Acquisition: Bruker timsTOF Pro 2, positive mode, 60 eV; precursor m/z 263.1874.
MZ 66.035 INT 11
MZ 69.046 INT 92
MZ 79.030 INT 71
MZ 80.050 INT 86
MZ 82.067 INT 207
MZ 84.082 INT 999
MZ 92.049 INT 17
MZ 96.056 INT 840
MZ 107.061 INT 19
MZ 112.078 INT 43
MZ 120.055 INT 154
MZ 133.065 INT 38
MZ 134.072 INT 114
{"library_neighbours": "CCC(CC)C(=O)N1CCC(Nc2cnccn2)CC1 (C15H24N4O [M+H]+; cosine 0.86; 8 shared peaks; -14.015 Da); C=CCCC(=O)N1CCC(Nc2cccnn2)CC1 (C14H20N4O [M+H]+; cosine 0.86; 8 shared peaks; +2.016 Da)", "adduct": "[M+H]+", "formula": "C14H22N4O", "groups": "amide; piperidine", "name": "3-methyl-1-{4-[(pyrazin-2-yl)amino]piperidin-1-yl}butan-1-one", "smiles": "CC(C)CC(=O)N1CCC(Nc2cnccn2)CC1"}
